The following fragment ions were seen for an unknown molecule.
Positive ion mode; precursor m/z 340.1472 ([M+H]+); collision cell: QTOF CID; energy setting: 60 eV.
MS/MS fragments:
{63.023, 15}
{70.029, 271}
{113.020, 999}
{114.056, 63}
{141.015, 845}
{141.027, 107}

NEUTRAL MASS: 339.1394
PRECURSOR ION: C16H20F2N3O3+
FORMULA: C16H19F2N3O3
RDBE: 8
SMILES: O=C(c1ccc(F)c(F)c1)N1CCN(C(=O)N2CCOCC2)CC1
NAME: 4-[4-(3,4-difluorobenzoyl)piperazine-1-carbonyl]morpholine
